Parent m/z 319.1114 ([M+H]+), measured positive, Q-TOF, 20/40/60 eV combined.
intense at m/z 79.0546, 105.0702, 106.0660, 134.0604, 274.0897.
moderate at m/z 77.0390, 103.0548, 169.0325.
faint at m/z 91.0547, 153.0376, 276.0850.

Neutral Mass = 318.1038
Precursor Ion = C16H19N2O3S+
Fragments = 274.0897 C15H16NO2S+, 169.0325 C8H9O2S+, 134.0604 C8H8NO+, 106.0660 C7H8N+, 105.0702 C8H9+, 103.0548 C8H7+, 79.0546 C6H7+, 77.0390 C6H5+
Neutral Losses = CH3NO (formamide (or NH3 + CO)) to 274.0897
Diagnostic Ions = 77.0390 = phenyl
Formula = C16H18N2O3S
Rdbe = 9
Groups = amide, sulfonamide, benzene ring
Smiles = Cc1ccc(C)c(S(=O)(=O)NC(C(N)=O)c2ccccc2)c1
